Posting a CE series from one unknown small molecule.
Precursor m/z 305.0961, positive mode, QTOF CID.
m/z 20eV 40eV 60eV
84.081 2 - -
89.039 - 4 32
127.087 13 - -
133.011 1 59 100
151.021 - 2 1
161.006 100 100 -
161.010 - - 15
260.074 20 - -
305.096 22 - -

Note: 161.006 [C9H5OS+] is the top peak at low CE, replaced by 133.011 [C8H5S+] once the energy is high.
What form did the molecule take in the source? [M+H]+. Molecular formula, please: C15H16N2O3S. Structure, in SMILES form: OC1(C(N)=O)CCCN(C(=O)c2cccc3ccsc23)C1.
